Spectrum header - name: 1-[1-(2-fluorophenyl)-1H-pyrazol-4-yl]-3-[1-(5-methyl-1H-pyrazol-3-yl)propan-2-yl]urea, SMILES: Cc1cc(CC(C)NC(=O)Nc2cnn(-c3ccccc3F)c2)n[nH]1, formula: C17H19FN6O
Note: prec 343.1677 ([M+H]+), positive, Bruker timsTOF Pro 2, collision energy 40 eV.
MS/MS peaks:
minor [<5%]	204.057 [C10H7FN3O+] 161.051 [C9H6FN2+] 158.072 140.118 [C7H14N3+]
intermediate [5-30%]	178.078 [C9H9FN3+] 166.098 [C8H12N3O+] 151.067 124.056 95.060 [C5H7N2+]
dominant [>30%]	123.092 [C7H11N2+]
CCS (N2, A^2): 185.9
